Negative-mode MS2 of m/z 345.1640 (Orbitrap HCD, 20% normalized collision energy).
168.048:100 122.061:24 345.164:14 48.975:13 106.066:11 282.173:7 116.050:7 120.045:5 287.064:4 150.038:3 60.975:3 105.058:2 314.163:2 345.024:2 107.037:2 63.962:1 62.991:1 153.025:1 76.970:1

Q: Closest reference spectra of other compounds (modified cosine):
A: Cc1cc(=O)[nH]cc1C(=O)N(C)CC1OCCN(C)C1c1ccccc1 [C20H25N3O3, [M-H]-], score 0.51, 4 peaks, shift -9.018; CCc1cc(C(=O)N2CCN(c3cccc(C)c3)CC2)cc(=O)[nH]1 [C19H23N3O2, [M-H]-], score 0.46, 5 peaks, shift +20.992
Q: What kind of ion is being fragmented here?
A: [M-H]-
Q: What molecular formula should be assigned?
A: C19H26N2O2S
Q: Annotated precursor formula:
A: C19H25N2O2S-
Q: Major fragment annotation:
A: 282.173 C18H22N2O-, 168.048 C8H10NOS-, 150.038 C8H8NS-, 122.061 C7H8NO-, 120.045 C7H6NO-, 116.050 C8H6N-, 106.066 C7H8N-, 48.975 HOS-
Q: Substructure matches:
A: urea; benzene ring
Q: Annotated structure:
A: c1ccc(C[S+](C)[O-])c(NC(=O)NC2CC3CC2C2CCCC32)c1
